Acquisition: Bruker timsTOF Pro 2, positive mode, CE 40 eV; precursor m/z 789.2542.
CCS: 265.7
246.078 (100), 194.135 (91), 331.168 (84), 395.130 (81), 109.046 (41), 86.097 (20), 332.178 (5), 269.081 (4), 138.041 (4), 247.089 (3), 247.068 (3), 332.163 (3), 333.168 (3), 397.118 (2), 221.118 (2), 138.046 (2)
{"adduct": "[2M+H]+", "formula": "C16H19FN6O3S", "precursor_ion": "C32H39F2N12O6S2+", "fragments": "138.041 C4H4N5O+; 86.097 C5H12N+", "name": "1-(2-fluorophenyl)-N-{3-methyl-1-[3-(4H-1,2,4-triazol-3-yl)-1,2,4-oxadiazol-5-yl]butyl}methanesulfonamide", "smiles": "n1c[nH]c(-c2noc(C(CC(C)C)NS(=O)(=O)Cc3ccccc3F)n2)n1"}
